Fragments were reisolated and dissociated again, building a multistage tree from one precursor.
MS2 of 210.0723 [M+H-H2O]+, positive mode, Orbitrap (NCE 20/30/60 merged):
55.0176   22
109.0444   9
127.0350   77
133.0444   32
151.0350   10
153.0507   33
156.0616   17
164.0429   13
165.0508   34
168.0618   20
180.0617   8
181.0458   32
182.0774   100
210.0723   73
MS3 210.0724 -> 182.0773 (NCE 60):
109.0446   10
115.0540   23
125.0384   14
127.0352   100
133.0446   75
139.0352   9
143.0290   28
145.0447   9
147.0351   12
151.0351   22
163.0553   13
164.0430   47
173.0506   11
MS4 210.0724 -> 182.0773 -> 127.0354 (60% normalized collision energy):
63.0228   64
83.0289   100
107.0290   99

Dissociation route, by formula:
C11H10F2NO+ -(CO)-> C10H10F2N+ -(C3H5N)-> C7H5F2+
Question: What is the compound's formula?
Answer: C11H11F2NO2
Question: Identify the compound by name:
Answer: (3S,4R)-4-(2,4-DIFLUOROPHENYL)PYRROLIDINE-3-CARBOXYLIC ACID
Question: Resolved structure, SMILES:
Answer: O=C(O)C1CNCC1c1ccc(F)cc1F
